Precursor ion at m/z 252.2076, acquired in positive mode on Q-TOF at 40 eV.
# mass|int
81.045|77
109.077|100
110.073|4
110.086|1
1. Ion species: [M+H]+
2. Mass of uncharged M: 251.1998
3. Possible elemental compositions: C14H25N3O (+2.2 ppm), C11H26FN3O2 (-2.3 ppm), C7H22FN9 (+8.4 ppm)
4. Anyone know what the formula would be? C14H25N3O
5. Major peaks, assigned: 110.073 C5H8N3+, 109.077 C6H9N2+, 81.045 C4H5N2+
6. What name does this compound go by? [(1-ethyl-1H-pyrazol-4-yl)methyl]({[(2R,3R)-2-(propan-2-yl)oxolan-3-yl]methyl})amine
7. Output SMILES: CCn1cc(CNCC2CCOC2C(C)C)cn1
